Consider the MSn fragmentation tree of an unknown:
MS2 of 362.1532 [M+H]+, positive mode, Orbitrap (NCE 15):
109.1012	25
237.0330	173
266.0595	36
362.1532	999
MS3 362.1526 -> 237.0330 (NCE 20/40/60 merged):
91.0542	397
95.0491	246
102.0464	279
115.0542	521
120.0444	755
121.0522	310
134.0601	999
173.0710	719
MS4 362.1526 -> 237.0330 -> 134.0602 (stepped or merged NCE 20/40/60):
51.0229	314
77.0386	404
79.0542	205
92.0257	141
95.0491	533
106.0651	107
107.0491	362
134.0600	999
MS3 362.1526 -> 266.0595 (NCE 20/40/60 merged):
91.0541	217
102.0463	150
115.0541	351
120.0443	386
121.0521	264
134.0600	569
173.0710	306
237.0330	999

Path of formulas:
C18H24N3O3S+ -(C8H15N)-> C10H9N2O3S+
C18H24N3O3S+ -(C7H12)-> C11H12N3O3S+
Q: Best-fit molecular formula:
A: C18H23N3O3S
Q: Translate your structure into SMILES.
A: COc1ccccc1-n1cc(S(=O)(=O)N2CC3(CCCCC3)C2)cn1
